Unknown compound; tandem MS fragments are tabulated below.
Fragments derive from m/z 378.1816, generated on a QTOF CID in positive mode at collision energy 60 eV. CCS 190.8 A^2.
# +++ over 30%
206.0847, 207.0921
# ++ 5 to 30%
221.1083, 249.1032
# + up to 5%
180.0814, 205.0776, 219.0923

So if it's [M+H]+, the molecule itself is 378.1816 - 1.0073 = 377.1743 Da.
Mass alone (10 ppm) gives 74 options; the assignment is C22H23N3O3, error +1.0 ppm, RDBE 13.
Working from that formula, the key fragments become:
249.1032 C16H13N2O+, loss of C6H11NO2
221.1083 C15H13N2+, loss of C7H11NO3
207.0921 C14H11N2+, loss of C8H13NO3
206.0847 C14H10N2+, loss of C8H14NO3
205.0776 C14H9N2+, loss of C8H15NO3
Which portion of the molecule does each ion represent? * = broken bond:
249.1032 *C(=O)CCc1nc2ccccc2n1-c1ccccc1
221.1083 *CCc1nc2ccccc2n1-c1ccccc1
207.0921 *Cc1nc2ccccc2n1-c1ccccc1
206.0847 *Cc1nc2ccccc2n1-c1ccccc1
The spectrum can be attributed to 1-[3-(1-phenyl-1H-1,3-benzodiazol-2-yl)propanoyl]piperidine-3-carboxylic acid, C22H23N3O3, O=C(O)C1CCCN(C(=O)CCc2nc3ccccc3n2-c2ccccc2)C1.
